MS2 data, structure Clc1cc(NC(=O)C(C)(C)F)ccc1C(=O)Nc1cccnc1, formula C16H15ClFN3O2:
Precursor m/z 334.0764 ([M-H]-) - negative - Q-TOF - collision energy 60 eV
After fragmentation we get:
<peak_mz>93.0461 158.0605 159.0195 182.0488 193.0321 194.0387 208.0514 209.0590 220.0515 236.0472 262.0621 276.0775</peak_mz>
<h>1.000 0.330 0.404 0.555 0.160 0.736 0.294 0.150 0.215 0.698 0.247 0.168</h>
